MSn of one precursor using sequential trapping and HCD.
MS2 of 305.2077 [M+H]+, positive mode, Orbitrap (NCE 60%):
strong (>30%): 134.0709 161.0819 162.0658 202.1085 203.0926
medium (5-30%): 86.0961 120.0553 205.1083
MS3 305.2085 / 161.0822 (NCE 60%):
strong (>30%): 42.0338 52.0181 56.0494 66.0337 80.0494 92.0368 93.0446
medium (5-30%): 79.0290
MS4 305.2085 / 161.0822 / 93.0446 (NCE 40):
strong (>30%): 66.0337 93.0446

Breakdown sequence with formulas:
C15H25N6O+, minus C7H16N2O gives C8H9N4+, minus C3H4N2 gives C5H5N2+
Based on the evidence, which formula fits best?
C15H24N6O
Putative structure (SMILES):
n1ccn(-c2c(C(=O)NC(C)CN(C)C)c(C)nn2C)c1C
